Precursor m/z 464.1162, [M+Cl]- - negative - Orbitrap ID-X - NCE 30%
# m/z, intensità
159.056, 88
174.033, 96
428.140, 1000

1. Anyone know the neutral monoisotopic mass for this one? 429.1471
2. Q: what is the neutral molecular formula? C20H23N5O4S
3. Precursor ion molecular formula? C20H23ClN5O4S-
4. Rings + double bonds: 12
5. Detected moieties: amide; sulfonamide; benzene ring; piperidine; imidazole
6. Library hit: 1-[(1-ETHYL-1H-IMIDAZOL-4-YL)SULFONYL]-N-[3-(1,2-OXAZOL-5-YL)PHENYL]PIPERIDINE-4-CARBOXAMIDE
7. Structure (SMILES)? N1(S(=O)(=O)c2cn(CC)cn2)CCC(C(=O)Nc2cccc(-c3ccno3)c2)CC1
